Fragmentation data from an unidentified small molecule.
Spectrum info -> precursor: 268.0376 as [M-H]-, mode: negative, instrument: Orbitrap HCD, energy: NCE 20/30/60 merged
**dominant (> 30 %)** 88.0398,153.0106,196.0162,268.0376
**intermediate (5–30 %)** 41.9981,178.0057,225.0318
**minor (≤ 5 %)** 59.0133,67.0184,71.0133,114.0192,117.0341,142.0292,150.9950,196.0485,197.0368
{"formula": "C12H12ClNO4", "smiles": "O=C(O)CCNC(=O)C1Cc2cc(Cl)ccc2O1", "name": "3-[(5-chloro-2,3-dihydro-1-benzofuran-2-yl)formamido]propanoic acid"}
